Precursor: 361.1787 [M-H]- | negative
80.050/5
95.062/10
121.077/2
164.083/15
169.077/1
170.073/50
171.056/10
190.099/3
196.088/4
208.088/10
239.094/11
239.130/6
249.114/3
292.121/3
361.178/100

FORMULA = C20H22N6O
FRAGMENTS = 239.094 C13H11N4O-, 208.088 C13H10N3-, 170.073 C10H8N3-, 164.083 C8H10N3O-, 95.062 C5H7N2-
GROUPS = amide; benzene ring; piperazine; pyrazole; pyrimidine
SMILES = Cc1[nH]nc(C(=O)N2CCN(c3ccnc(-c4ccccc4)n3)CC2)c1C
INSTRUMENT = Bruker timsTOF Pro 2
COLLISION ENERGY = stepped 20/40/60 eV
CCS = 200.8
